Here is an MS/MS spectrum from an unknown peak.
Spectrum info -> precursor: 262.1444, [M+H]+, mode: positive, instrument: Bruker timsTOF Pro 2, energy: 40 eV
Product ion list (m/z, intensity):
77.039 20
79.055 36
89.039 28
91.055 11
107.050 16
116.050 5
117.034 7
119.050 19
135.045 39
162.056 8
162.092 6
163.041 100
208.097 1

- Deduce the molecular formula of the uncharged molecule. C15H19NO3
- Which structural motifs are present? carboxylic acid, amide, benzene ring
- Which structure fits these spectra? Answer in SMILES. CCN(CC1CC1)C(=O)c1cccc(CC(=O)O)c1
